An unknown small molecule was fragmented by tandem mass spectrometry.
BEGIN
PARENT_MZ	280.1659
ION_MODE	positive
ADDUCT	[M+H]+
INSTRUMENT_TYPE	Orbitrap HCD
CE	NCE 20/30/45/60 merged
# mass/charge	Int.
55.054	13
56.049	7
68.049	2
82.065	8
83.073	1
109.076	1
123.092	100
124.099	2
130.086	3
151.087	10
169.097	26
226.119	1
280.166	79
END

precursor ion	C14H22N3O3+
fragments	151.087 C8H11N2O+; 130.086 C6H12NO2+; 123.092 C7H11N2+; 82.065 C5H8N+; 56.049 C3H6N+; 55.054 C4H7+
formula	C14H21N3O3
groups	carboxylic acid; amide; pyrazole
smiles	Cc1nn(C)c(C)c1CC(=O)N(CC(=O)O)CC1CC1
